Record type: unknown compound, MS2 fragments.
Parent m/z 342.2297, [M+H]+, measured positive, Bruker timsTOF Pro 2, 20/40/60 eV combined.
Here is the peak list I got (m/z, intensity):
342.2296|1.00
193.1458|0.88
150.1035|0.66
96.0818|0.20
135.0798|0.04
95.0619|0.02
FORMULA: C19H27N5O
SMILES: CCc1nc(C2CCN(CC(=O)Nc3ccc(C)cc3C)CC2)n[nH]1
